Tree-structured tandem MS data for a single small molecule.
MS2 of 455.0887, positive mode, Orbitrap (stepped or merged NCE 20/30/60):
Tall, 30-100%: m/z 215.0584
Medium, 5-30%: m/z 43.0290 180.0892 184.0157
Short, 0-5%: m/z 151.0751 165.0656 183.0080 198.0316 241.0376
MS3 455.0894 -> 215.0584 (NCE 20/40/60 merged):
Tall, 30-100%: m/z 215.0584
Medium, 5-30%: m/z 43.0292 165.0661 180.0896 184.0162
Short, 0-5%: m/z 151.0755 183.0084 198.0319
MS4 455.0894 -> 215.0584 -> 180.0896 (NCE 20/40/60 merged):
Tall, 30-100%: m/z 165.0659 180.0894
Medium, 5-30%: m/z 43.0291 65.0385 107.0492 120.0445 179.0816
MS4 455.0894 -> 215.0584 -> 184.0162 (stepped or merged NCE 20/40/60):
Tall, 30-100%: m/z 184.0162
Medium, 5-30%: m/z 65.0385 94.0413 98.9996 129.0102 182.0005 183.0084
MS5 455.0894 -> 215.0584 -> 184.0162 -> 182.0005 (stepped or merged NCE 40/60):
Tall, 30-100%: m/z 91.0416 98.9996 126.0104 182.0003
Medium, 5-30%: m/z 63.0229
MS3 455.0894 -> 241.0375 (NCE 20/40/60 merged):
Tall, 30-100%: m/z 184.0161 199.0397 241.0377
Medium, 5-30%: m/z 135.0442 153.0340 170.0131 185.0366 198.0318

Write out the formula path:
C19H21Cl2N4O5+ -(C10H9ClN2O3)-> C9H12ClN2O2+ -(Cl)-> C9H12N2O2+
C19H21Cl2N4O5+ -(C10H9ClN2O3)-> C9H12ClN2O2+ -(CH5N)-> C8H7ClNO2+ -(H2)-> C8H5ClNO2+
C19H21Cl2N4O5+ -(C9H11ClN2O2)-> C10H10ClN2O3+
What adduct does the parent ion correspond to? [M+H]+. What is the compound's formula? C19H20Cl2N4O5. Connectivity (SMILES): COc1cc(C=NNC(=O)NN=Cc2cc(Cl)c(OC)c(OC)c2)cc(Cl)c1OC.
